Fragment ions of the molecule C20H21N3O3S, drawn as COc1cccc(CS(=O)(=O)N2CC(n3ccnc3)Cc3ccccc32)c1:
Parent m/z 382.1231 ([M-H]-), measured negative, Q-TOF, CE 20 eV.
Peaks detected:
198.103 100 C12H12N3-
183.011 95 C8H7O3S-
151.040 72
185.028 45 C8H9O3S-
184.019 32 C6H6N3O2S-
67.031 29 C3H3N2-
318.162 26
382.124 16 C20H20N3O3S-
107.050 9 C7H7O-
317.154 8
250.124 6
Ion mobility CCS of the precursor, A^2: 183.0
